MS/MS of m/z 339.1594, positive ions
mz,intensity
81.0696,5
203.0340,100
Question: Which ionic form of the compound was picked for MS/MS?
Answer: [M+H]+
Question: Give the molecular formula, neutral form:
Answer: C21H22O4
Question: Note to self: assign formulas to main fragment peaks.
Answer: 203.0340 C11H7O4+, 81.0696 C6H9+
Question: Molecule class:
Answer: Prenol lipids / Terpene lactones
Question: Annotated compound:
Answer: Bergamottin
Question: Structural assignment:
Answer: CC(C)=CCCC(C)=CCOc1c2ccoc2cc2oc(=O)ccc12
Question: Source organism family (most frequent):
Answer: Rutaceae
Question: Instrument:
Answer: Orbitrap ID-X
Question: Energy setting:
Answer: NCE 20
